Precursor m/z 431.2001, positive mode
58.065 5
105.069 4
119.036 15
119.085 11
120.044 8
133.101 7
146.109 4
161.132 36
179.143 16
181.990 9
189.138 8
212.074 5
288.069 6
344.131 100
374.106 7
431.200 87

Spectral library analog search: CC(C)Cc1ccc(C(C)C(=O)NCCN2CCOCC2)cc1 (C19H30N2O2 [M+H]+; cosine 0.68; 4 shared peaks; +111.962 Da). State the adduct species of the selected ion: [M+H]+. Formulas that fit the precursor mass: C23H30N2O4S (+0.5 ppm), C16H25ClF2N10 (+1.9 ppm), C20H37ClF2OS2 (-3.3 ppm), C17H33Cl2FN4O3 (+3.4 ppm); 76 CHNOPSFCl formulas within 5 ppm. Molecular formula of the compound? C23H30N2O4S. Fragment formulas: 344.131 C19H22NO3S+, 161.132 C12H17+, 119.036 C7H5NO+. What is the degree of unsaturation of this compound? 10. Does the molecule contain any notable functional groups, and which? amide, aniline nitrogen, sulfonamide, benzene ring, morpholine. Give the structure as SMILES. Cc1cc(C(C)(C)C)cc(S(=O)(=O)Nc2ccc(C(=O)N3CCOCC3)cc2)c1C. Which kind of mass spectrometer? Orbitrap ID-X. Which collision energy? merged NCE 20/45/60.
